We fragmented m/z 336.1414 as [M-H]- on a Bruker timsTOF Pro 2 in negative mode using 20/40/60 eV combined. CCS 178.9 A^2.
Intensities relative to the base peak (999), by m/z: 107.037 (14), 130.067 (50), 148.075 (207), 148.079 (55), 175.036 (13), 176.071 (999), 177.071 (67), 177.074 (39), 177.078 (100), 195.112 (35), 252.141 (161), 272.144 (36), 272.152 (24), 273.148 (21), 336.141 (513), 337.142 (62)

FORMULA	C18H21F2NO3
SMILES	O=C(O)C1Cc2ccccc2CN1C(=O)CC1CCCCC1(F)F
